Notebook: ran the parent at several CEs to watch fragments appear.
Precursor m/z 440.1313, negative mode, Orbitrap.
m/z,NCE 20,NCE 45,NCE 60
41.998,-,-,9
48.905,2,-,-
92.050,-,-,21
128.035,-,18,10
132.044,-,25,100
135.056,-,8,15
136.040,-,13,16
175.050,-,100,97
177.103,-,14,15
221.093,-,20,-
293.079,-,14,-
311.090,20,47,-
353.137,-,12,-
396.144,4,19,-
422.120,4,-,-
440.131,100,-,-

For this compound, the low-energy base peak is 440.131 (C19H18N7O6-) and the high-energy base peak is 132.044 (C6H4N4-).
- The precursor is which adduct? [M-H]-
- Fragmentation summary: 396.144 C18H18N7O4-, 353.137 C17H17N6O3-, 293.079 C14H9N6O2-, 221.093 C11H13N2O3-, 177.103 C10H13N2O-, 175.050 C7H5N5O-, 135.056 C7H7N2O-, 132.044 C6H4N4-
- what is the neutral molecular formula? C19H19N7O6
- Which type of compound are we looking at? Amino acids, peptides, and analogues
- Connectivity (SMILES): Nc1nc(=O)c2nc(CNc3ccc(C(=O)NC(CCC(=O)O)C(=O)O)cc3)cnc2[nH]1
- State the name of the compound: 2-((4-((2-Amino-4-Oxo-1H-Pteridin-6-Yl)Methylamino)Benzoyl)Amino)Pentanedioic Acid
